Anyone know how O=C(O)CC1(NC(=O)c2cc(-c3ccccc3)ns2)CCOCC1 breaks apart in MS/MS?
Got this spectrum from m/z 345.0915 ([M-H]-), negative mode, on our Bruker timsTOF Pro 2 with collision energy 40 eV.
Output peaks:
111.045 (40), 141.056 (20), 141.060 (11), 160.022 (100)
Ion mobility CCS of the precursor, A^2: 185.4
